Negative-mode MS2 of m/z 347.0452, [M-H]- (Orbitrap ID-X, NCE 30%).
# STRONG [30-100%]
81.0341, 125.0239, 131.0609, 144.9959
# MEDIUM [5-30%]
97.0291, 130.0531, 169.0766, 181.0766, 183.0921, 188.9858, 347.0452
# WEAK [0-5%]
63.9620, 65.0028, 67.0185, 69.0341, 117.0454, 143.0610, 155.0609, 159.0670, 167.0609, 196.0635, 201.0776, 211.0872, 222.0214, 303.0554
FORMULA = C14H12N4O5S
FRAGMENTS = 303.0554 C13H11N4O3S-; 188.9858 C6H5O5S-; 159.0670 C8H7N4-; 144.9959 C5H5O3S-; 125.0239 C6H5O3-; 97.0291 C5H5O2-; 81.0341 C5H5O-; 63.9620 O2S-
SMILES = Cc1oc(C(=O)O)cc1S(=O)(=O)Nc1ccccc1-n1ccnn1
